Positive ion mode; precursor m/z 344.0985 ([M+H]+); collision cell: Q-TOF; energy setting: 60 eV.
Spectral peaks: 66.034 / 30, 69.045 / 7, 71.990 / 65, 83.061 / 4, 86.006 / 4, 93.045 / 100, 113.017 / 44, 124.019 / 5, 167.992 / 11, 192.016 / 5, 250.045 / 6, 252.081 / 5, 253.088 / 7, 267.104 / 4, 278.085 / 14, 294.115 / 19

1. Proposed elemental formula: C16H14FN5OS
2. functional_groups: amide; benzene ring; imidazole; aryl fluoride
3. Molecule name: N-{5-fluoro-2-[(1-methyl-1H-imidazol-2-yl)sulfanyl]phenyl}-5-methylpyrazine-2-carboxamide
4. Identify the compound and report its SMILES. c1cc(Sc2nccn2C)c(NC(=O)c2cnc(C)cn2)cc1F
